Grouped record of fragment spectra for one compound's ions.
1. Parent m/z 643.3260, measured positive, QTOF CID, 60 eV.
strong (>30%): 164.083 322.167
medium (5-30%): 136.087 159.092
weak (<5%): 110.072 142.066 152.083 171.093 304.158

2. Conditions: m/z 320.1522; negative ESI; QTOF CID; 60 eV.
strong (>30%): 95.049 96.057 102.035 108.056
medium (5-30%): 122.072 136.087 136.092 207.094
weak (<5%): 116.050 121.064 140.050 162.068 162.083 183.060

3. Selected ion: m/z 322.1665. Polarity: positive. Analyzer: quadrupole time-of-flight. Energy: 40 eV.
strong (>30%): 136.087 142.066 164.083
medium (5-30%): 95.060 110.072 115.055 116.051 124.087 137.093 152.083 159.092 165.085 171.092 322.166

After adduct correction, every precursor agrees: 321.1594 from 643.3260 as [2M+H]+, 321.1595 from 320.1522 as [M-H]-, 321.1592 from 322.1665 as [M+H]+.
Provide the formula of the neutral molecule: C18H19N5O
Q: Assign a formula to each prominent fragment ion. from the [2M+H]+ precursor, 322.167 C18H20N5O+; 164.083 C8H10N3O+; 159.092 C10H11N2+; 152.083 C7H10N3O+; 136.087 C7H10N3+
Top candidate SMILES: Cc1nnc2n1CC(C(=O)NC1(c3ccc(C#N)cc3)CC1)CC2
